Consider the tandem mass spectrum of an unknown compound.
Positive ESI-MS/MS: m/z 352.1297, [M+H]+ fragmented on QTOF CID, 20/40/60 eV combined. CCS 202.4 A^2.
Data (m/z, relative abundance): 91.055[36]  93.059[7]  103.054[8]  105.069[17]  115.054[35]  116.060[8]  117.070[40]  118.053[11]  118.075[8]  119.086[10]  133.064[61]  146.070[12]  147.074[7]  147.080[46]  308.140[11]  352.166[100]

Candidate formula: C19H17N3O4. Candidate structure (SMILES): c1c(OCC(=O)Nc2cccc(-c3noc(=O)[nH]3)c2)ccc2c1CCC2.
